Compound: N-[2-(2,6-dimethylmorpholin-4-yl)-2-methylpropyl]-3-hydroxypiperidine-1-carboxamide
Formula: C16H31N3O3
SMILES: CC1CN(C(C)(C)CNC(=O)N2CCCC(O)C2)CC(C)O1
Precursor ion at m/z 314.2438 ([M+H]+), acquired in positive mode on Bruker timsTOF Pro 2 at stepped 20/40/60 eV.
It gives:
[67.0545,3] C5H7+
[72.0807,9] C4H10N+
[82.0652,2] C5H8N+
[84.0809,49] C5H10N+
[85.0649,3] C5H9O+
[98.0966,5] C6H12N+
[102.0914,11] C5H12NO+
[110.0603,2] C6H8NO+
[116.1073,9] C6H14NO+
[128.0711,36] C6H10NO2+
[199.1446,59] C10H19N2O2+
[213.1604,24] C11H21N2O2+
[314.2442,100] C16H32N3O3+
CCS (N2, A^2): 175.9
